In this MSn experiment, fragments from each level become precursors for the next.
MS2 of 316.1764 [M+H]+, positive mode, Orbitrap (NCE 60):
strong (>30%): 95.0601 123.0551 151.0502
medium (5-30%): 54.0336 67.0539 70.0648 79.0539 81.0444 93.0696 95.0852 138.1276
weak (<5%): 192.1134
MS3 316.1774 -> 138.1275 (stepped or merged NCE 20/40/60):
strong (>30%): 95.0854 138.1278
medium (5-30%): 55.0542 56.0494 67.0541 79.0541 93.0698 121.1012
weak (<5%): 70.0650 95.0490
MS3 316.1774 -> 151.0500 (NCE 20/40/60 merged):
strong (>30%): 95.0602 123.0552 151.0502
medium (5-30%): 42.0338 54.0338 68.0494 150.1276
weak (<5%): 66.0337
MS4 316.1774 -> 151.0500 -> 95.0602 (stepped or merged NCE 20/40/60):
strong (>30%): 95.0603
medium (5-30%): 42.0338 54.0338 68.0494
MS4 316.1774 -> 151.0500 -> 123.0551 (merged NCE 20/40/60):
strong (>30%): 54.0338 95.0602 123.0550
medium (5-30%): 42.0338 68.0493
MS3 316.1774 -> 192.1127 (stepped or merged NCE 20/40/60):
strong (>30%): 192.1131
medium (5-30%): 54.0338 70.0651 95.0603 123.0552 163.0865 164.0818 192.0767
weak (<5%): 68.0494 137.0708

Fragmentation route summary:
C16H22N5O2+ -(C7H6N4O2)-> C9H16N+
1. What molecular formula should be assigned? C16H21N5O2
2. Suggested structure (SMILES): Cc1cn2nnc(C(=O)N3CCCC3C3CCCC3)c2c(=O)[nH]1
